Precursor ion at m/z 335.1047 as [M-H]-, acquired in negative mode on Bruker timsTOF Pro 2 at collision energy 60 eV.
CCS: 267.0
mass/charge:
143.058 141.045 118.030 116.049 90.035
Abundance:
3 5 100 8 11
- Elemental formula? C19H16N2O4
- Formula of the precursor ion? C19H15N2O4-
- Major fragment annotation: 118.030 C7H4NO-, 116.049 C8H6N-, 90.035 C6H4N-
- In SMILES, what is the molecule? O=C(O)C1c2ccccc2CCN1C(=O)Cc1noc2ccccc12
- Name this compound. 2-[2-(1,2-benzoxazol-3-yl)acetyl]-1,2,3,4-tetrahydroisoquinoline-1-carboxylic acid
